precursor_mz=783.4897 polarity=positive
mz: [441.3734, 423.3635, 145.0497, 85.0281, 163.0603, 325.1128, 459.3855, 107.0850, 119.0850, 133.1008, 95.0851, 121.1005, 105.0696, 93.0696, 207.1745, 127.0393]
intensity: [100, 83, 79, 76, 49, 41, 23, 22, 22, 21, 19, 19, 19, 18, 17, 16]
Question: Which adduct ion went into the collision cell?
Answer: [M+H-H2O]+
Question: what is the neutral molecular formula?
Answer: C42H72O14
Question: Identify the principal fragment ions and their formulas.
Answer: 441.3734 C30H49O2+; 423.3635 C30H47O+; 145.0497 C6H9O4+
Question: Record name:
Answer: Mogroside II-A
Question: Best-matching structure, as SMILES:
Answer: CC(CCC(OC1OC(CO)C(O)C(O)C1OC1OC(CO)C(O)C(O)C1O)C(C)(C)O)C1CCC2(C)C3CC=C4C(CCC(O)C4(C)C)C3(C)C(O)CC12C
Question: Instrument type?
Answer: Orbitrap ID-X
Question: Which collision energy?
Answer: merged NCE 15/20/60
